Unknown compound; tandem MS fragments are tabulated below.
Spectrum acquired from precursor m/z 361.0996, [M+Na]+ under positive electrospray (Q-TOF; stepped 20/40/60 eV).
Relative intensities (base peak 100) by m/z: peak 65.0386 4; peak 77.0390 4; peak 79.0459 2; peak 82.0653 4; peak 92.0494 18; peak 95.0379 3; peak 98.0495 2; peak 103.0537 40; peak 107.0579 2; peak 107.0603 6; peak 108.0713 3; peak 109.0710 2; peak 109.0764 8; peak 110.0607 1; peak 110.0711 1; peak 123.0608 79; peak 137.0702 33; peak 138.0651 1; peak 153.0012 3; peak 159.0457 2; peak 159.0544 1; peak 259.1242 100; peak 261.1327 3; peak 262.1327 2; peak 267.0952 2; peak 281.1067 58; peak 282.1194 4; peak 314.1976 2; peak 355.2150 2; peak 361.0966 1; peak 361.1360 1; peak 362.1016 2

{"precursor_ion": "C16H19FN2NaO3S+", "formula": "C16H19FN2O3S", "smiles": "CC(Nc1ccc(NS(C)(=O)=O)c(OC)c1)c1ccccc1F"}
